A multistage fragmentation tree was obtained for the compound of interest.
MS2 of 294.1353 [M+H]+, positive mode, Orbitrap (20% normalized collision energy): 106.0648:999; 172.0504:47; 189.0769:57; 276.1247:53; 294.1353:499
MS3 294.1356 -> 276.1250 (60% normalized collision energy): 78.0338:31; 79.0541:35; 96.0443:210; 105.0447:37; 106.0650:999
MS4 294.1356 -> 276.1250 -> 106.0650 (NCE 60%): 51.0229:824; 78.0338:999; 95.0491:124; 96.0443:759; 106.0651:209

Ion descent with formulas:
C16H16N5O+ -(H2O)-> C16H14N5+ -(C9H6N4)-> C7H8N+
- Which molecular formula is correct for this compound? C16H15N5O
- Which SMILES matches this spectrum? CC(NC(=O)c1cnn(-c2ccccc2)n1)c1ccccn1
